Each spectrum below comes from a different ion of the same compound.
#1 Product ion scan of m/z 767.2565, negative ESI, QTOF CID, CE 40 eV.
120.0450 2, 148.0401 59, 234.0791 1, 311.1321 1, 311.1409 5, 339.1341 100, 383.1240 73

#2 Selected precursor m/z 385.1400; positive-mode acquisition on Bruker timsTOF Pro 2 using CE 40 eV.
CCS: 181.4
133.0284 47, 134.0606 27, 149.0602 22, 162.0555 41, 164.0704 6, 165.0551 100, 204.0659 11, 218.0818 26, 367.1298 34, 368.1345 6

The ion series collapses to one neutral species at 384.1319 from 767.2565 as [2M-H]-, 384.1327 from 385.1400 as [M+H]+.
FORMULA: C20H20N2O6
FRAGMENTS: from the [2M-H]- precursor, 383.1240 C20H19N2O6-; 339.1341 C19H19N2O4-; 311.1409 C18H19N2O3-; 148.0401 C8H6NO2-
SMILES: COc1ccc(CNC(=O)CCN2C(=O)COc3ccccc32)cc1C(=O)O
